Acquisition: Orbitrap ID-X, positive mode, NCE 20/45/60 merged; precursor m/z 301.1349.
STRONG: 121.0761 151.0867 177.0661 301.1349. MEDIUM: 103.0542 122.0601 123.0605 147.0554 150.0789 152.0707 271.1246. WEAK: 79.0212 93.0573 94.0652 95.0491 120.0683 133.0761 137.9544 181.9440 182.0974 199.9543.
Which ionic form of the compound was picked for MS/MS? [M+H]+. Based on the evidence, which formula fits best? C17H17FN2O2. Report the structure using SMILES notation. CC(C(=O)Nc1cnc2c(c1)COCC2)c1cccc(F)c1.
